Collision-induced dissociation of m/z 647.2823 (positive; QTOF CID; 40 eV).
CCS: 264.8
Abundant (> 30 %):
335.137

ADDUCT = [2M+Na]+
NEUTRAL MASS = 312.1474
FORMULA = C18H20N2O3
